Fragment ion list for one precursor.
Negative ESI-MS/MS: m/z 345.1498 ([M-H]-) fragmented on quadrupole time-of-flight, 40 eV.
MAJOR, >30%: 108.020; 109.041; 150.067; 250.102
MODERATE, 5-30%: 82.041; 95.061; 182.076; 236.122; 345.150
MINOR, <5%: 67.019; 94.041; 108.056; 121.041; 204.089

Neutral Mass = 346.1576
Precursor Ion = C16H21N6OS-
Fragments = 250.102 C12H16N3OS-; 150.067 C7H8N3O-; 109.041 C5H5N2O-
Formula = C16H22N6OS
Smiles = O=C(Nc1cn[nH]c1)C1CCN(c2nc(C3CCCCC3)ns2)C1
